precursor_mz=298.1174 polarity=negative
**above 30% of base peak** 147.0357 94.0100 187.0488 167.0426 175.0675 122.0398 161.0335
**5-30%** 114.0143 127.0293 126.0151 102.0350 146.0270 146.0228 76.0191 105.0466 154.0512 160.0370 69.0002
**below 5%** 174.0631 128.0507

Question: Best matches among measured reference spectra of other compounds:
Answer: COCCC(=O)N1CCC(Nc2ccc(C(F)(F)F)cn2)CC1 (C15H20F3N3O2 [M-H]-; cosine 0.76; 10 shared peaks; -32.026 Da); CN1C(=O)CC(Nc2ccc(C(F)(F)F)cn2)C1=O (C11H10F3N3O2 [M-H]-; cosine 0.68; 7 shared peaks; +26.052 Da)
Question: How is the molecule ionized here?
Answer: [M-H]-
Question: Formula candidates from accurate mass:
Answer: C14H16F3N3O (+0.4 ppm), C11H17F4N3O2 (-3.4 ppm), C14H19F2N3S (-7.0 ppm); 30 CHNOPSFCl formulas within 10 ppm
Question: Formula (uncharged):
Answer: C14H16F3N3O
Question: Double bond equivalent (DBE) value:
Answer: 7
Question: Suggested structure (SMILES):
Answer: O=C(NC1CC1)C1CCCN1c1ccc(C(F)(F)F)cn1
Question: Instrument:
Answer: Bruker timsTOF Pro 2
Question: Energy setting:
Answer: 60 eV
Question: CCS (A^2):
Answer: 166.9
